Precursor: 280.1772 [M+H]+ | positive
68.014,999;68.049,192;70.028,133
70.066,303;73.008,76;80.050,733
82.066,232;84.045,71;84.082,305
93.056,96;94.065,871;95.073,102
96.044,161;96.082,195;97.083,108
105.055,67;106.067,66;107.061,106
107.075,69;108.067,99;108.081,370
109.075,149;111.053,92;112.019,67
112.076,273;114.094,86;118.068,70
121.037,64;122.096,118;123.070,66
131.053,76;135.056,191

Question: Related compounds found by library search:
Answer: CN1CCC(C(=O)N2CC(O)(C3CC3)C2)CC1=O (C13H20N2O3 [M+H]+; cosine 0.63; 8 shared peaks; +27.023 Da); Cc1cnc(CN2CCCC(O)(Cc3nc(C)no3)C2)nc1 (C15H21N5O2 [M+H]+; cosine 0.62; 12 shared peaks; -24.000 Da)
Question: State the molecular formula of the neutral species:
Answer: C13H21N5O2
Question: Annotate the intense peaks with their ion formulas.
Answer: 108.081 C7H10N+; 94.065 C6H8N+; 84.082 C5H10N+; 80.050 C5H6N+; 68.014 C3H2NO+
Question: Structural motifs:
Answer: amide; tertiary amine; piperidine; morpholine
Question: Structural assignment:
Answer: CCn1nncc1C(=O)N1CCOC2CCN(C)CC21
Question: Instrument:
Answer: Bruker timsTOF Pro 2
Question: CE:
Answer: 60 eV
Question: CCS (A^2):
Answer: 183.8
